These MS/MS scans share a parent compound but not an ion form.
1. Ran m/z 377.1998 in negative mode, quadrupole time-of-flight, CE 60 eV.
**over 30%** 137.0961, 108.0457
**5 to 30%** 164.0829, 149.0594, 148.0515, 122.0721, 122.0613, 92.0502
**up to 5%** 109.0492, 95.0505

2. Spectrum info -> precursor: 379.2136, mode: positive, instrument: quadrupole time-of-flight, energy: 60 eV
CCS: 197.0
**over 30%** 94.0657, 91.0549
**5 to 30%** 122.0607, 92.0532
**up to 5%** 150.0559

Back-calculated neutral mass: 378.2071 from 377.1998 as [M-H]-; 378.2063 from 379.2136 as [M+H]+.
- Empirical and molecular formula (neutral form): C22H26N4O2
- Annotated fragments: from the [M+H]+ precursor, 150.0559 C8H8NO2+, 122.0607 C7H8NO+, 94.0657 C6H8N+, 91.0549 C7H7+
- Annotated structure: Cc1ccn(CC(=O)Nc2cc(C(C)(C)C)nn2Cc2ccccc2)c(=O)c1
